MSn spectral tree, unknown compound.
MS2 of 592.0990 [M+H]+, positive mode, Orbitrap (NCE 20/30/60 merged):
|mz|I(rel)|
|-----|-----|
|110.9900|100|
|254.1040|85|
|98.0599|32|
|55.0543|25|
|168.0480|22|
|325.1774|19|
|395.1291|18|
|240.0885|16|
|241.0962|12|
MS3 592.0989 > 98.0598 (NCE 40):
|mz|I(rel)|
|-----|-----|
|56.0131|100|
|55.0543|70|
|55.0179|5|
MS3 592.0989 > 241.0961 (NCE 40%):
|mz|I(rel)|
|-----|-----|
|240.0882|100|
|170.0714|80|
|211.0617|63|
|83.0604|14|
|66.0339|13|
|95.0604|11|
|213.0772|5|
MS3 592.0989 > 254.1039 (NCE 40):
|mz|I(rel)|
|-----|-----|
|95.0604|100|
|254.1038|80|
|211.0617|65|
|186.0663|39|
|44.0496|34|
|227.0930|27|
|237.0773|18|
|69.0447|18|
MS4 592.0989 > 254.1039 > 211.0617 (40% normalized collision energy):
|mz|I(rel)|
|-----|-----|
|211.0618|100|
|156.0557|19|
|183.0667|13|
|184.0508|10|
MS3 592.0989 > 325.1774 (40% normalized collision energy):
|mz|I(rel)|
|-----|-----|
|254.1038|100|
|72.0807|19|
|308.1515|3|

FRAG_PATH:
C23H27IN7O2S+ -(C18H19IN6OS)-> C5H8NO+
C23H27IN7O2S+ -(C6H6INOS)-> C17H21N6O+
1. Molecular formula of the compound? C23H26IN7O2S
2. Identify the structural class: Benzene and substituted derivatives / N-phenylureas
3. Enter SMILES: O=C(NCCCNc1nc(Nc2cccc(NC(=O)N3CCCC3)c2)ncc1I)c1cccs1
